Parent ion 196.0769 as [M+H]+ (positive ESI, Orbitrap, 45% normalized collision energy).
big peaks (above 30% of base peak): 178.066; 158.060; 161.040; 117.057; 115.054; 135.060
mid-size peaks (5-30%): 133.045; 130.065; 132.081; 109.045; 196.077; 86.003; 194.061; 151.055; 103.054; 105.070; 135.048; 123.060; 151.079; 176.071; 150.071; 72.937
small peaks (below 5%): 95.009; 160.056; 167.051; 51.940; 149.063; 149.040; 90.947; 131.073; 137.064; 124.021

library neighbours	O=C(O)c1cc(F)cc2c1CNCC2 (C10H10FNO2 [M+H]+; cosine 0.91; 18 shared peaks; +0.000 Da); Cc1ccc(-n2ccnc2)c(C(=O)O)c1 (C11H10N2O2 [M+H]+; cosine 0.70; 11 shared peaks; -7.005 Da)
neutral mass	195.0696
formula	C10H10FNO2
neutral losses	H2O (water) to 178.066
smiles	O=C(O)c1ccc(F)c2c1CNCC2
